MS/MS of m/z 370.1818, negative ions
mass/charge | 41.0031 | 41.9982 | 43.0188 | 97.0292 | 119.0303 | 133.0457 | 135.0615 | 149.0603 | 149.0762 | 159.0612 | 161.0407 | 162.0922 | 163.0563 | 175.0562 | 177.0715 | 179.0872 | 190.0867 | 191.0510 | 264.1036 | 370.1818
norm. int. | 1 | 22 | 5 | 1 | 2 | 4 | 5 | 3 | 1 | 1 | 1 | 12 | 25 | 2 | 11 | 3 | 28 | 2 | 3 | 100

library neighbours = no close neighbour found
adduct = [M-H]-
neutral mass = 371.1897
formula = C22H26FNO3
smiles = Cc1cc(C)cc(C(O)CNC(=O)C2(c3ccc(F)cc3)CCOCC2)c1
instrument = Orbitrap ID-X, MSn scans merged into one pseudo-MS2
collision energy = NCE 20/30/40/60 merged
